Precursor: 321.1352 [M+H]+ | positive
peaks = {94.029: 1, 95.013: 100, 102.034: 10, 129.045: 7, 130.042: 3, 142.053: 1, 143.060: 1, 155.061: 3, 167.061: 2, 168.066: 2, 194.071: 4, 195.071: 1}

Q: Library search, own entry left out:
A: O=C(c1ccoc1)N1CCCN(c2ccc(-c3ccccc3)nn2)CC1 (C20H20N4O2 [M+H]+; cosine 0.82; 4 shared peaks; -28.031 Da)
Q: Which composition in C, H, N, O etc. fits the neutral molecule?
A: C18H16N4O2
Q: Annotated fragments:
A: 194.071 C12H8N3+; 130.042 C7H4N3+; 102.034 C7H4N+; 95.013 C5H3O2+
Q: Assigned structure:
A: CCCc1c(NC(=O)c2ccco2)cnn1-c1cccc(C#N)c1
Q: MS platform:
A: Bruker timsTOF Pro 2
Q: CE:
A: 60 eV
Q: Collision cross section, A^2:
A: 256.8
